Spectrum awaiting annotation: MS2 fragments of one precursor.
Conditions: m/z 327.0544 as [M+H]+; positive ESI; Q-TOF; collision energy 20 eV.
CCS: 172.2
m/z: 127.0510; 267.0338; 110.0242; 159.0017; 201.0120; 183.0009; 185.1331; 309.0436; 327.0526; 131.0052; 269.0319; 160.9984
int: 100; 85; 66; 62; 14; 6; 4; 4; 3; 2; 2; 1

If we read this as [M+H]+, the neutral should be 327.0544 - 1.0073 = 326.0471 Da.
Mass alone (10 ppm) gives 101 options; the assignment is C14H12ClFN2O4, error +0.5 ppm, RDBE 9.
Proposed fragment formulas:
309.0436 C14H11ClFN2O3+, loss of water (H2O)
267.0338 C12H9ClFN2O2+, loss of acetic acid (C2H4O2)
201.0120 C9H7ClFO2+, loss of C5H6N2O2
183.0009 C9H5ClFO+, loss of C5H8N2O3
110.0242 C5H4NO2+, loss of C9H9ClFNO2
Annotation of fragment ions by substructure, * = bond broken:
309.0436 *C(=O)CC(NC(=O)c1ncoc1C)c1ccc(Cl)c(F)c1
267.0338 *C(NC(=O)c1ncoc1C)c1ccc(Cl)c(F)c1
201.0120 *C(CC(=O)O)c1ccc(Cl)c(F)c1
183.0009 *C(=O)CC(*)c1ccc(Cl)c(F)c1
Identified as 3-(4-chloro-3-fluorophenyl)-3-[(5-methyl-1,3-oxazol-4-yl)formamido]propanoic acid (C14H12ClFN2O4); SMILES: Cc1ocnc1C(=O)NC(CC(=O)O)c1ccc(Cl)c(F)c1
